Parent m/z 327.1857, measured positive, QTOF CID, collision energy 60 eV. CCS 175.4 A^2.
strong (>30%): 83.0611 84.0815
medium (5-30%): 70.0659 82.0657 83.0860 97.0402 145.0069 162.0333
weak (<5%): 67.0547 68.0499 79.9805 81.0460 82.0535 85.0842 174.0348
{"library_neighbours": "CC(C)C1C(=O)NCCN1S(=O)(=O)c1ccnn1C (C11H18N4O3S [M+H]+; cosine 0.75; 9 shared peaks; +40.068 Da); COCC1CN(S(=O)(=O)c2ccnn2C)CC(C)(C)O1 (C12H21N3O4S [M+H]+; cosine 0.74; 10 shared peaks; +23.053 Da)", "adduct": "[M+H]+", "formula": "C15H26N4O2S", "diagnostic_ions": "70.0659 = pyrrolinium (proline/pyrrolidine immonium)", "smiles": "C1(CNS(=O)(=O)c2ccnn2C)CCCN1C1CCCCC1"}
